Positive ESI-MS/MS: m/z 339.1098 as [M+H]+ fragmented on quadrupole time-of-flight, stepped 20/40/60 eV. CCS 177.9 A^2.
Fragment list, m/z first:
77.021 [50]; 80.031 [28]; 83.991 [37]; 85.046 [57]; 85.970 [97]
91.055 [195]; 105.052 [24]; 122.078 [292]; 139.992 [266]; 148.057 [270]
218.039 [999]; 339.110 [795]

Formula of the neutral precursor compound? C15H16F2N4OS
Proposed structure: c1(NC(=O)N2CCCC2C(F)F)nnc(Cc2ccccc2)s1
